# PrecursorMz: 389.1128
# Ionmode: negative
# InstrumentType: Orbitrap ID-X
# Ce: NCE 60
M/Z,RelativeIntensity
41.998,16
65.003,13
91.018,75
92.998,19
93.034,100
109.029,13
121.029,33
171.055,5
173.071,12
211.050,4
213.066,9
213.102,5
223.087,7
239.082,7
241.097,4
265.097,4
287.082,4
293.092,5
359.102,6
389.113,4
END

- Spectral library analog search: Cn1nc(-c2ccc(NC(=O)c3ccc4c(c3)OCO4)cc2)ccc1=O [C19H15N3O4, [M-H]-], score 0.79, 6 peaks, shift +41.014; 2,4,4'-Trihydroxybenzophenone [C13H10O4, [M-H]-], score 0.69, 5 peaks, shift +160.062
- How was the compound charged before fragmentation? [M-H]-
- Which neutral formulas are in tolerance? C13H23ClF3N4O2P (+0.4 ppm), C22H21ClF2O2 (+0.7 ppm), C13H28FN2O4PS2 (-2.9 ppm), C22H18N2O5 (-3.8 ppm), C16H21F6O2P (+4.5 ppm); 79 CHNOPSFCl formulas within 5 ppm
- Which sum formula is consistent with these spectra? C22H18N2O5
- Which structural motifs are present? amide, benzene ring, furan
- Please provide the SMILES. O=C(Nc1ccc2c(c1)N(C(=O)c1ccco1)CCC2)c1ccc2c(c1)OCO2
